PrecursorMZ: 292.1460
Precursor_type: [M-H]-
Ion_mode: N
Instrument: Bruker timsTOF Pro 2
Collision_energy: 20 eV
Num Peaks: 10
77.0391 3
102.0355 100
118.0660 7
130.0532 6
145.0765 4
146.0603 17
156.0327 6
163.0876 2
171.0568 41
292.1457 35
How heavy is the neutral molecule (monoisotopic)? 293.1528
Annotated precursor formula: C18H18N3O-
To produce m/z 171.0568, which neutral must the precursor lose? C8H11N
Identify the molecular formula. C18H19N3O
RDBE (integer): 11
Structural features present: nitrile; urea; benzene ring
Translate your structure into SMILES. CC(NC(=O)NC(C)c1ccc(C#N)cc1)c1ccccc1
